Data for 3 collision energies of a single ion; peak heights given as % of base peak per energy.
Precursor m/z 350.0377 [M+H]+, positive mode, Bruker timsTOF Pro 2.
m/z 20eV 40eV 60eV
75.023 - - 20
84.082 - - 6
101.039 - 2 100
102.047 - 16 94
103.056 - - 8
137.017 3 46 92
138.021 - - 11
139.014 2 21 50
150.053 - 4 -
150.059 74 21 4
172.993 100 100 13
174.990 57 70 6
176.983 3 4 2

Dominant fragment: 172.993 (C8H7Cl2+) at low energy, 101.039 (C8H5+) at high energy.
{"formula": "C14H17Cl2NO3S", "smiles": "CC(C(=O)N1CCS(=O)(=O)C(C)C1)c1ccc(Cl)c(Cl)c1", "name": "4-[2-(3,4-dichlorophenyl)propanoyl]-2-methyl-1lambda6-thiomorpholine-1,1-dione"}
